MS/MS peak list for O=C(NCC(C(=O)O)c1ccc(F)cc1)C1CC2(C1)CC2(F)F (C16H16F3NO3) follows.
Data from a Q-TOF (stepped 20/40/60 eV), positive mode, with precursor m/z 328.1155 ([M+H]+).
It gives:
LARGE [over 30%]: 77.0386 [C6H5+]	97.0449 [C6H6F+]	121.0452 [C8H6F+]	138.0718 [C8H9FN+]	282.1103 [C15H15F3NO+]	310.1054 [C16H15F3NO2+]
MEDIUM [5 to 30%]: 95.0292 [C6H4F+]	101.0387 [C8H5+]	117.0518 [C6H7F2+]	118.0654 [C8H8N+]	145.0464 [C7H7F2O+]	166.0668 [C9H9FNO+]
